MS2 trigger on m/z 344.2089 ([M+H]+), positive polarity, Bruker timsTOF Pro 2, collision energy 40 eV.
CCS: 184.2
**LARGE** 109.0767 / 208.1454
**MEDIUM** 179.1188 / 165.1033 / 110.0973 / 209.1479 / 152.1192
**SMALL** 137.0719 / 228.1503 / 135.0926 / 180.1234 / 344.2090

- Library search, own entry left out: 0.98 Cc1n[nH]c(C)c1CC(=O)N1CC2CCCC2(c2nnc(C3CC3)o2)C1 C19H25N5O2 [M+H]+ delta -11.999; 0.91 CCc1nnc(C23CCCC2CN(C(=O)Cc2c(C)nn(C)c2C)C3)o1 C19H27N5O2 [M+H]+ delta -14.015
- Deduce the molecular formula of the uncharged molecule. C18H25N5O2
- What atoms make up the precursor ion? C18H26N5O2+
- What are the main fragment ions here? 208.1454 C11H18N3O+; 179.1188 C10H15N2O+; 109.0767 C6H9N2+
- Top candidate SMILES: CCc1nnc(C23CCCC2CN(C(=O)Cc2c(C)n[nH]c2C)C3)o1
